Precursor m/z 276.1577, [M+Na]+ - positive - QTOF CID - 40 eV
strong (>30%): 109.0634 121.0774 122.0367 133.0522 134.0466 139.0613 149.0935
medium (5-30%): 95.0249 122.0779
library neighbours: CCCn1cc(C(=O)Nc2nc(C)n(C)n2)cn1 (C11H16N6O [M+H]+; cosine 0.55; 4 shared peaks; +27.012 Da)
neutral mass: 253.1678
formula: C14H23NO3
precursor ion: C14H23NNaO3+
fragments: 139.0613 C5H10NNaO2+, 122.0367 C7H6O2+, 109.0634 C5H10NaO+
smiles: COC1CC(CO)N(C(=O)CC2=CCCCC2)C1
